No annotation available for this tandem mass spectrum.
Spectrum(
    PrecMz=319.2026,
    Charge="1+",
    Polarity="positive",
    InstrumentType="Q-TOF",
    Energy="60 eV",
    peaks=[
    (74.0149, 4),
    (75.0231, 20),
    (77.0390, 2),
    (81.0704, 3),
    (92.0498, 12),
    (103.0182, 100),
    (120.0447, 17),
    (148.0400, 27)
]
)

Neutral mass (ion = [M+H]+): 319.2026 - 1.0073 = 318.1953 Da.
Candidates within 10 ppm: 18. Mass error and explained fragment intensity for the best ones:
C18H26N2O3 +3.1 ppm, 100%
C16H23FN6 -4.7 ppm, 85%
C18H26F4 -5.5 ppm, 56%
C23H26O -9.6 ppm, 70%
Assigning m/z 148.0400 as C8H6NO2+ works for C18H26N2O3; the same peak has no subformula in C16H23FN6.
The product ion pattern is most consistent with C18H26N2O3 (mass error +3.1 ppm, RDBE 7).
So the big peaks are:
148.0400 C8H6NO2+, loss of C10H21NO
120.0447 C7H6NO+, loss of C11H21NO2
103.0182 C7H3O+, loss of C11H24N2O2
92.0498 C6H6N+, loss of C12H21NO3
75.0231 C6H3+, loss of C12H24N2O3
74.0149 C6H2+, loss of C12H25N2O3
Fragment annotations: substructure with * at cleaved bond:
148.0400 *C(=O)c1ccc(C(N)=O)cc1
120.0447 *c1ccc(C(N)=O)cc1
75.0231 *c1ccc(*)cc1
74.0149 *c1ccc(*)cc1
Which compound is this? N1-(3-ethoxy-2,2-diethylcyclobutyl)benzene-1,4-dicarboxamide, C18H26N2O3, SMILES CCOC1CC(NC(=O)c2ccc(C(N)=O)cc2)C1(CC)CC.
